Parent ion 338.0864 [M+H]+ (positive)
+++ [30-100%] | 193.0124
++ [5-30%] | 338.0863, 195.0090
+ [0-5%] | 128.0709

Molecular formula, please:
C16H16FNO4S
SMILES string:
C1(CC(=O)O)CN(C(=O)c2sc3ccc(F)cc3c2C)CCO1
MS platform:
Bruker timsTOF Pro 2
CE:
20 eV
Collision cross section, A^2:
173.5
